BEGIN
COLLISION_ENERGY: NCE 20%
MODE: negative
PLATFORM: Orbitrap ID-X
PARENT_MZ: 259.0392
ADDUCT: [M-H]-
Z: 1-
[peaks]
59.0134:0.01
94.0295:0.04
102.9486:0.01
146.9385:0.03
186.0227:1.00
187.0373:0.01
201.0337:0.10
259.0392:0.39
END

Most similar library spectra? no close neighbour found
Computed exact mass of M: 260.0467
Deduce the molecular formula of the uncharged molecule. C9H12N2O5S
Precursor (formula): C9H11N2O5S-
Resolved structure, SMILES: CCOc1ccc(S(=O)(=O)NCC(=O)O)cn1
